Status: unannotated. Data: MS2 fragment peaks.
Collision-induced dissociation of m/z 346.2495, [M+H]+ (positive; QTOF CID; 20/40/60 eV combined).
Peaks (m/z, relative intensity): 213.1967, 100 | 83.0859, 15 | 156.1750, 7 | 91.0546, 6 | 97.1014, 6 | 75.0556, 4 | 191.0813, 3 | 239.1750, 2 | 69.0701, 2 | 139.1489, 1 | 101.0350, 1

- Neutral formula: C20H31N3O2
- Name: 2-[(benzylcarbamoyl)amino]-N-{[1-(2-methylpropyl)cyclopentyl]methyl}acetamide
- Structure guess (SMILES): CC(C)CC1(CNC(=O)CNC(=O)NCc2ccccc2)CCCC1
